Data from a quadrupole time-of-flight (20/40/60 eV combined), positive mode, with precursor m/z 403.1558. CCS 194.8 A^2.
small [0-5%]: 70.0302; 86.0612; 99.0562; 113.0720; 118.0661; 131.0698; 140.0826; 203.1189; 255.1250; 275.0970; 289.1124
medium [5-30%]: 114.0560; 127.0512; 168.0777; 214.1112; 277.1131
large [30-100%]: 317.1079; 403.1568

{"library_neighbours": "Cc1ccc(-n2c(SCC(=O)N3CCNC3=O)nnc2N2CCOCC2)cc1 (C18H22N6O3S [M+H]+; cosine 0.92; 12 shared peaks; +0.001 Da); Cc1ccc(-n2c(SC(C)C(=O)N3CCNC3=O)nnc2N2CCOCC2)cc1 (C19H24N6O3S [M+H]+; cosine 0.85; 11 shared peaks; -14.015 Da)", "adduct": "[M+H]+", "candidate_formulas": "C18H22N6O3S (+2.8 ppm), C11H16F6N10 (+5.4 ppm), C8H23ClF4N10S (+8.1 ppm); 145 CHNOPSFCl formulas within 10 ppm", "formula": "C18H22N6O3S", "fragments": "317.1079 C15H17N4O2S+, 277.1131 C13H17N4OS+, 275.0970 C13H15N4OS+, 127.0512 C5H7N2O2+, 114.0560 C5H8NO2+", "smiles": "Cc1ccccc1-n1c(SCC(=O)N2CCNC2=O)nnc1N1CCOCC1"}
